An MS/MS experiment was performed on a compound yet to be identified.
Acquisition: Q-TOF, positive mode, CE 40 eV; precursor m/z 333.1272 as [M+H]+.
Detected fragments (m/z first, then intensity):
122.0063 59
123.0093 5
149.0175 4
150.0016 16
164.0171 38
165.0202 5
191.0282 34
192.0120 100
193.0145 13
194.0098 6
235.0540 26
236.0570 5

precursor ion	C17H21N2O3S+
formula	C17H20N2O3S
smiles	Cc1oc(-c2cccs2)nc1C(=O)N1CCOC2CCCCC21
